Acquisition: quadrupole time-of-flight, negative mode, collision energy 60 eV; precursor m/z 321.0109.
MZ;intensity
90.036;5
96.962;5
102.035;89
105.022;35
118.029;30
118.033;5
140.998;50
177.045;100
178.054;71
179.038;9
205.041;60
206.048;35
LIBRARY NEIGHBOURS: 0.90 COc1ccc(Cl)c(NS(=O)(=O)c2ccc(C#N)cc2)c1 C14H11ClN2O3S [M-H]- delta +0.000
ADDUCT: [M-H]-
FORMULA: C14H11ClN2O3S
FRAGMENTS: 118.029 C7H4NO-; 102.035 C7H4N-; 90.036 C6H4N-
GROUPS: methoxy; aniline nitrogen; nitrile; sulfonamide; benzene ring; aryl chloride
SMILES: COc1ccc(Cl)c(NS(=O)(=O)c2ccccc2C#N)c1
